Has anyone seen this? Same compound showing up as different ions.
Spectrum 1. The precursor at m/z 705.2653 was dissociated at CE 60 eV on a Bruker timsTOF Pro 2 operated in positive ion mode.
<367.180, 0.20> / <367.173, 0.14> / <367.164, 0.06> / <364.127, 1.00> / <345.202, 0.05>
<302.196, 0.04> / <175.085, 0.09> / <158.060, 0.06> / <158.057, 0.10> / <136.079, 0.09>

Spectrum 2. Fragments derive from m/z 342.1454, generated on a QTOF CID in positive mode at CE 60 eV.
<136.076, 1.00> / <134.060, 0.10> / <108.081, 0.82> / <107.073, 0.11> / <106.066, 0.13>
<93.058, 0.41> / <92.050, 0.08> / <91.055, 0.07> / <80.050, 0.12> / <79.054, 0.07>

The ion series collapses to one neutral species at 341.1380 from 705.2653 as [2M+Na]+, 341.1381 from 342.1454 as [M+H]+.
Q: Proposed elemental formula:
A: C18H19N3O4
Q: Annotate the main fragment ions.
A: from the [2M+Na]+ precursor, 364.127 C18H19N3NaO4+; 175.085 C8H12N2NaO+; 158.060 C10H8NO+; 158.057 C8H9NNaO+
Q: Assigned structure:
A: Cc1cc(C)c(CNC(=O)CN2C(=O)COc3ccccc32)c(=O)[nH]1
Q: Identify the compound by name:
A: N-[(4,6-dimethyl-2-oxo-1,2-dihydropyridin-3-yl)methyl]-2-(3-oxo-3,4-dihydro-2H-1,4-benzoxazin-4-yl)acetamide
